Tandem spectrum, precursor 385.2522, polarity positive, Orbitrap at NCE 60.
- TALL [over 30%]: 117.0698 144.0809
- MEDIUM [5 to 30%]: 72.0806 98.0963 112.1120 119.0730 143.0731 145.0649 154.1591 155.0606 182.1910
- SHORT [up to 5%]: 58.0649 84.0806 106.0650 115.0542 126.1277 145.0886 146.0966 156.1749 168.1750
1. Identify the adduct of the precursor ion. [M+H]+
2. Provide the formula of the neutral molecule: C20H36N2O3S
3. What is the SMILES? CCCCCCCN(CC)CCCC(O)c1ccc(NS(C)(=O)=O)cc1
4. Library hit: Ibutilide
